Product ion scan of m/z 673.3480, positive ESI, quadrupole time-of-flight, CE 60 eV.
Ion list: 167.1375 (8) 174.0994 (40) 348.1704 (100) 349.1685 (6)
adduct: [2M+Na]+
formula: C19H23N3O2
fragments: 174.0994 C8H13N3Na+
groups: amide; benzene ring; pyridine
smiles: C1COC(CC(=O)N(C)c2cccnc2N(C)C)c2ccccc21
